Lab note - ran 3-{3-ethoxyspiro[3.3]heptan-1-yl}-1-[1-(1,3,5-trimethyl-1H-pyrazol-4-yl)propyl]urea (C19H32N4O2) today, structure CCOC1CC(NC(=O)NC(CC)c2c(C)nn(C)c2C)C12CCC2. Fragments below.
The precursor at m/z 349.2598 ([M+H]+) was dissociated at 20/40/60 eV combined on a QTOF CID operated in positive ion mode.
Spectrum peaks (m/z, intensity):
+++ over 30%: [111.093 [C6H11N2+]; 151.124 [C9H15N2+]; 349.260 [C19H33N4O2+]]
++ 5 to 30%: [123.093 [C7H11N2+]; 194.130 [C10H16N3O+]]
+ up to 5%: [95.074 [C6H9N+]; 109.078 [C6H9N2+]; 136.098]
CCS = 196.2
